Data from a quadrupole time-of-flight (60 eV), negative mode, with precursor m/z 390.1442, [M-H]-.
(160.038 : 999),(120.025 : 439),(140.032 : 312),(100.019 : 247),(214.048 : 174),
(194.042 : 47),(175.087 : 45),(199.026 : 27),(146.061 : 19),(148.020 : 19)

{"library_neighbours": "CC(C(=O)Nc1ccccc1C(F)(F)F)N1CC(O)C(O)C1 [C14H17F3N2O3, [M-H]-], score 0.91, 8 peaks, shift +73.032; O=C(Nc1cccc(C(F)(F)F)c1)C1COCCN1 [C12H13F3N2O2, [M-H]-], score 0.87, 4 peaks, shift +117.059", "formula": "C20H20F3N3O2", "precursor_ion": "C20H19F3N3O2-", "fragments": "214.048 C10H7F3NO-; 160.038 C7H5F3N-; 140.032 C7H4F2N-; 120.025 C7H3FN-; 100.019 C7H2N-", "smiles": "CC(Nc1ccc(N2CCCC2=O)cc1)C(=O)Nc1ccccc1C(F)(F)F"}
